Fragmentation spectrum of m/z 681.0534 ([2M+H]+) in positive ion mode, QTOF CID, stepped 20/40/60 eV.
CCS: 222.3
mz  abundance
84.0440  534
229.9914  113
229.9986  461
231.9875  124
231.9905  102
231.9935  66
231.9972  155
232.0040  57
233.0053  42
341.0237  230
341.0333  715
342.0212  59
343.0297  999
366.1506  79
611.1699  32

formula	C14H14BrFN2O2
fragments	84.0440 C4H6NO+
rdbe	8
smiles	O=C1CCC(C(=O)N2CCc3c(Br)ccc(F)c3C2)N1
name	(5R)-5-(5-bromo-8-fluoro-1,2,3,4-tetrahydroisoquinoline-2-carbonyl)pyrrolidin-2-one
